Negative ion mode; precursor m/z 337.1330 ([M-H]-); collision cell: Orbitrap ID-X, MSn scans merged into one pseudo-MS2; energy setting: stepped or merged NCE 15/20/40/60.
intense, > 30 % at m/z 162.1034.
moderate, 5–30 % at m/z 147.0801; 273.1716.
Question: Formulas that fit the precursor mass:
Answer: C10H23ClN8OS (-0.4 ppm), C15H22N4O3S (-2.9 ppm), C13H21F3N4OS (+4.3 ppm); 24 CHNOPSFCl formulas within 5 ppm
Question: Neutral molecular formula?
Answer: C15H22N4O3S
Question: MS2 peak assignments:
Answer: 273.1716 C15H21N4O-, 162.1034 C9H12N3-, 147.0801 C8H9N3-
Question: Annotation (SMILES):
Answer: Cc1cc2c(cc1NC(=O)NC1CCCC1)N(C)S(=O)(=O)N2C
